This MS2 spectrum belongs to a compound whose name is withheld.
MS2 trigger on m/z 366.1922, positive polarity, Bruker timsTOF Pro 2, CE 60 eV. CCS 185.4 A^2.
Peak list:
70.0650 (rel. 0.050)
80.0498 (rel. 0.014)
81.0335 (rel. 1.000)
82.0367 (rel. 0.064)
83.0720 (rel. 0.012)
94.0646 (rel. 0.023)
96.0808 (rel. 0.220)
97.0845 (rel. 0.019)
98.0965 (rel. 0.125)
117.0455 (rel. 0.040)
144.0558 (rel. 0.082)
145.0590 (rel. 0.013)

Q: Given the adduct [M+H]+, what is the neutral mass? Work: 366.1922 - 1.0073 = 365.1849 Da.
Taking C20H23N5O2 from the 39 candidates at 10 ppm (-0.7 ppm error, RDBE 12).
Fragments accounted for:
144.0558 C8H6N3+, loss of C12H18N2O2
98.0965 C6H12N+, loss of C14H12N4O2
96.0808 C6H10N+, loss of C14H14N4O2
81.0335 C5H5O+, loss of C15H19N5O
70.0650 C4H8N+, loss of C16H16N4O2
Structural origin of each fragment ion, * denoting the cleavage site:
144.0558 *c1cccc(-n2cccn2)n1
98.0965 *C1CCN(C)CC1
96.0808 *C1CCN(C)CC1
81.0335 *Cc1ccco1
Answer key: N-[(furan-2-yl)methyl]-N-(1-methylpiperidin-4-yl)-6-(1H-pyrazol-1-yl)pyridine-2-carboxamide (C20H23N5O2); SMILES c1(C(=O)N(Cc2ccco2)C2CCN(C)CC2)cccc(-n2cccn2)n1
